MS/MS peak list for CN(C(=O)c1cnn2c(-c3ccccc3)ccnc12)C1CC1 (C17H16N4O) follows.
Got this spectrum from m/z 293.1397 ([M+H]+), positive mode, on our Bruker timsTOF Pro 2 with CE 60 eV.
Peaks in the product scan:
222.067 / 30% C13H8N3O+
194.072 / 30% C12H8N3+
167.061 / 34%
140.050 / 100%
128.050 / 15%
115.055 / 29%
103.052 / 22%
